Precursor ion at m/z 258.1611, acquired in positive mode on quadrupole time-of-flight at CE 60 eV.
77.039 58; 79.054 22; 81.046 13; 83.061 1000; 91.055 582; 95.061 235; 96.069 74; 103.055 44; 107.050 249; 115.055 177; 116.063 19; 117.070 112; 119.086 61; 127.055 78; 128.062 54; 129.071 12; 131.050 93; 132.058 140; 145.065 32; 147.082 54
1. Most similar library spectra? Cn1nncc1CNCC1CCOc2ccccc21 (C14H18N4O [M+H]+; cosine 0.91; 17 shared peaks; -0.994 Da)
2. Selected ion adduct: [M+H]+
3. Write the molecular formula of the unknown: C15H19N3O
4. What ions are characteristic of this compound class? 91.055 = benzyl/tropylium; 77.039 = phenyl
5. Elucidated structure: c1(CNCC2CCOc3ccccc32)cncn1C
